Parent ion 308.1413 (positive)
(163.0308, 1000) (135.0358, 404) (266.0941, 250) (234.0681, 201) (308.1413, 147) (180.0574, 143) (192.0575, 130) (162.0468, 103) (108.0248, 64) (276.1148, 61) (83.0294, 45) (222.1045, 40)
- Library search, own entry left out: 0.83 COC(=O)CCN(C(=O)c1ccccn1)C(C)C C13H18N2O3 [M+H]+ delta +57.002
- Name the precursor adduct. [M+H]+
- Possible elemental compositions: C10H21F4N3OS (-0.4 ppm), C15H18FN3O3 (+2.6 ppm), C12H22FN3O3S (-8.4 ppm), C10H21N5O4S (+8.5 ppm), C10H16F3N7O (-9.2 ppm); 32 CHNOPSFCl formulas within 10 ppm
- Based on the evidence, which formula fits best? C15H18FN3O3
- Structural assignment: COC(=O)CCN(C(=O)c1nc2ccccn2c1F)C(C)C
- MS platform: Bruker timsTOF Pro 2
- Collision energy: stepped 20/40/60 eV
- CCS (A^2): 166.9
